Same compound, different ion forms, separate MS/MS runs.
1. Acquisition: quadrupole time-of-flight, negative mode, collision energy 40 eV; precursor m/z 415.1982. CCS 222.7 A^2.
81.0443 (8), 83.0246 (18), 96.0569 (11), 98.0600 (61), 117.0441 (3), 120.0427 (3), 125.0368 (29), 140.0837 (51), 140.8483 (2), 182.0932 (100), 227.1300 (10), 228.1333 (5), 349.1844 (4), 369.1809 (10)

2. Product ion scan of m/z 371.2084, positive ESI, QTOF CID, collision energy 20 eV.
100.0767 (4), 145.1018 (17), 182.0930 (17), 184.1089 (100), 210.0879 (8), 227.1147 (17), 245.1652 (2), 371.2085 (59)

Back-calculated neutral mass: 370.2000 from 415.1982 as [M+HCOO]-, 370.2011 from 371.2084 as [M+H]+.
FORMULA: C20H26N4O3
FRAGMENTS: from the [M+HCOO]- precursor, 182.0932 C8H12N3O2-; 140.0837 C6H10N3O-; 125.0368 C5H5N2O2-; 98.0600 C5H8NO-; 83.0246 C3H3N2O-
SMILES: Cc1nnc(C2CN(C(=O)NC3CC(c4ccccc4C)C3)CC(C)O2)o1
